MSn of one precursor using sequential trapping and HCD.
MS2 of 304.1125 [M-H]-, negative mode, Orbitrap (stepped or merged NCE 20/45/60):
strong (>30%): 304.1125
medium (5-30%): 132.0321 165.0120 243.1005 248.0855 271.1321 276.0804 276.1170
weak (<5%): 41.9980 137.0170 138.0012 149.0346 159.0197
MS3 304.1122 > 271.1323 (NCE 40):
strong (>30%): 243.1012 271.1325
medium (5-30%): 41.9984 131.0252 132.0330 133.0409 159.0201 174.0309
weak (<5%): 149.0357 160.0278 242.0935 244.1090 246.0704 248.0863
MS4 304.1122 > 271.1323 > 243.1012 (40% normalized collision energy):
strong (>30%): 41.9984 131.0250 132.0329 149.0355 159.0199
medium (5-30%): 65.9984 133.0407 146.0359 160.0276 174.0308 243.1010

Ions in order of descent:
C15H18N3O2S- -(HS)-> C15H17N3O2- -(C2H4)-> C13H13N3O2-
Question: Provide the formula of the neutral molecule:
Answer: C15H19N3O2S
Question: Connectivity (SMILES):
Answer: CCC1(CNC(=O)c2cnc3c(c2)NC(=O)CS3)CCC1
